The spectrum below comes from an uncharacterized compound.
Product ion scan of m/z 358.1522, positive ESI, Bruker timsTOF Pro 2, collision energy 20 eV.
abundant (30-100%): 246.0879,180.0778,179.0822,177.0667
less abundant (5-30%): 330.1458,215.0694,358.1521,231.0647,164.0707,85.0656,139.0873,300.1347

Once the [M+H]+ adduct is accounted for, M = 358.1522 - 1.0073 = 357.1449 Da.
Q: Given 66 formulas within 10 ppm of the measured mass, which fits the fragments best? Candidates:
C17H19N5O4 +3.4 ppm, 100%
C15H21F2N5OS +4.0 ppm, 86%
C12H20ClN9O2 +5.8 ppm, 100%
C11H20N9O3P +6.3 ppm, 100%
Coverage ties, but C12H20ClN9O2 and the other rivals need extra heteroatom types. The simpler C17H19N5O4 is right (+3.4 ppm; RDBE 11).
Subformula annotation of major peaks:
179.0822 C9H11N2O2+, loss of C8H9N3O2
177.0667 C9H9N2O2+, loss of C8H11N3O2
85.0656 C5H9O+, loss of C12H11N5O3
Hence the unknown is COc1ccc(-c2noc(-c3cn(CC4(C)COC4)nn3)n2)cc1OC, corresponding to C17H19N5O4.
